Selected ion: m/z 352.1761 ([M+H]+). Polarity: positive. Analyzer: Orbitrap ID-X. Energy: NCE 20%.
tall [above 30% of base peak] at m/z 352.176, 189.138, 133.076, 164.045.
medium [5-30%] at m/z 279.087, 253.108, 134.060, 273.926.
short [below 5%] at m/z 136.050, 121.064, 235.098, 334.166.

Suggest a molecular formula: C19H21N5O2
Predicted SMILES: C(C)(C)CNC(=O)c1ccc(NC(=O)c2ccc3[nH]ncc3n2)c(C)c1
